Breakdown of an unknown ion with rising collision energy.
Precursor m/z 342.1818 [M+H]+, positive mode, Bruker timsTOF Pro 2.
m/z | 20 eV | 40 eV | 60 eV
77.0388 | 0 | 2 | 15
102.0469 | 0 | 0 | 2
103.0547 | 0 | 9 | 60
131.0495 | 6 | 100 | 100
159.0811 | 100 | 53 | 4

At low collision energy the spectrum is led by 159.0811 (C11H11O+); at high energy, 131.0495 (C9H7O+) takes over.
Exercise: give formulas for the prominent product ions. 159.0811 C11H11O+; 131.0495 C9H7O+; 103.0547 C8H7+; 77.0388 C6H5+. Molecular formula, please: C19H23N3O3. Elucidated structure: Cc1noc(C2C(C)OCCN2C(=O)c2ccc(C3CCC3)cc2)n1. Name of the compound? (2R,3S)-4-(4-cyclobutylbenzoyl)-2-methyl-3-(3-methyl-1,2,4-oxadiazol-5-yl)morpholine.
